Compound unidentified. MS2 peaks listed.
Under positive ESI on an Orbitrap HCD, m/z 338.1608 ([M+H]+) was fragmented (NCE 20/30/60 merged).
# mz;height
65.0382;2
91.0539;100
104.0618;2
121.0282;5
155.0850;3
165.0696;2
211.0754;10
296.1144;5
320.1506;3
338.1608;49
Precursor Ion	C18H20N5O2+
Formula	C18H19N5O2
Groups	amide; benzene ring
Smiles	CCCn1nnc(NC(=O)c2cccc(OCc3ccccc3)c2)n1
